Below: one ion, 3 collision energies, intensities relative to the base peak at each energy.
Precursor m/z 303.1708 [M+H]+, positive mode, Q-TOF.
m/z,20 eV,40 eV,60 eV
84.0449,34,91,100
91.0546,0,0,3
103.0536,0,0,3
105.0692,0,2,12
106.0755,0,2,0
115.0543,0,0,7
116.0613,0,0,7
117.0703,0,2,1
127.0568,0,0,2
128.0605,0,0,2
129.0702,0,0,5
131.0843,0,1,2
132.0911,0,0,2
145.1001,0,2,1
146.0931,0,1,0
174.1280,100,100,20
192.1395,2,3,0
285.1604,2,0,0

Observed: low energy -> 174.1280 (C12H16N+) base peak; high energy -> 84.0449 (C4H6NO+) base peak.
formula	C17H22N2O3
smiles	O=C1CCC(C(=O)N2CCC(c3ccccc3CO)CC2)N1
